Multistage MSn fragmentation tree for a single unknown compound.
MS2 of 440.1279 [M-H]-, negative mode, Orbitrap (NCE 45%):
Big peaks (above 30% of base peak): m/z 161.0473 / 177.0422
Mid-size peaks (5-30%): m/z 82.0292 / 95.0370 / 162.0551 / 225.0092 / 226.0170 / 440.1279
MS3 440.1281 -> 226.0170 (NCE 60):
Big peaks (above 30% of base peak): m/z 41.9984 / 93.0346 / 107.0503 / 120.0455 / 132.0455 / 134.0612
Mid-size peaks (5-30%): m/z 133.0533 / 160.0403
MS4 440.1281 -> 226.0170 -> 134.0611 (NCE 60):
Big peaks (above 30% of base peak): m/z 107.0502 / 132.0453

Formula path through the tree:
C22H22N3O5S- -(C13H14N2O)-> C9H8NO4S- -(CO3S)-> C8H8NO-
formula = C22H23N3O5S
name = 7-{[2-(2,3-DIHYDRO-1H-INDOLE-1-CARBONYL)PYRROLIDIN-1-YL]SULFONYL}-6-METHYL-3,4-DIHYDRO-2H-1,4-BENZOXAZIN-3-ONE
smiles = Cc1cc2c(cc1S(=O)(=O)N1CCCC1C(=O)N1CCc3ccccc31)OCC(=O)N2
